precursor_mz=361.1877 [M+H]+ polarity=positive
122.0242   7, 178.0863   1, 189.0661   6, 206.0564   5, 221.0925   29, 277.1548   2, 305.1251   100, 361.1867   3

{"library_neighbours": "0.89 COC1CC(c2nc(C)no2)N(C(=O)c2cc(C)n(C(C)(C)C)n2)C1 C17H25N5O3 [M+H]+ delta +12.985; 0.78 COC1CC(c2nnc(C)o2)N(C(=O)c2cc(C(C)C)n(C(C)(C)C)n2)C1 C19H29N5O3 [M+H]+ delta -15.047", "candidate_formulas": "C11H21F5N8 (-1.4 ppm), C18H24N4O4 (+1.9 ppm), C17H28O8 (+5.6 ppm), C12H29ClN4O6 (+7.9 ppm); 58 CHNOPSFCl formulas within 10 ppm", "formula": "C18H24N4O4", "groups": "amide, methoxy, pyridine, pyrrolidine", "smiles": "n1nc(C2CC(OC)CN2C(=O)c2ccnc(OC(C)CC)c2)oc1C", "instrument": "Bruker timsTOF Pro 2", "collision_energy": "20 eV", "ccs": "186.8"}
